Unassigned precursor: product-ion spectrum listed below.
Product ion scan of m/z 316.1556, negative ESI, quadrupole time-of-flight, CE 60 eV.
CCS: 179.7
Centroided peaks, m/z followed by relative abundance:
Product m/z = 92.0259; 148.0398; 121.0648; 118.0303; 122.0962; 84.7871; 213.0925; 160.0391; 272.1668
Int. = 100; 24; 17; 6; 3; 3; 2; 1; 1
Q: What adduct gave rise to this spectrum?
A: [M-H]-
Q: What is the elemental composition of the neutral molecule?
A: C18H23NO4
Q: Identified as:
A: rac-(3aR,7aR)-2-(3-ethoxybenzoyl)-octahydro-1H-isoindole-3a-carboxylic acid
Q: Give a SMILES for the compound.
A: CCOc1cccc(C(=O)N2CC3CCCCC3(C(=O)O)C2)c1
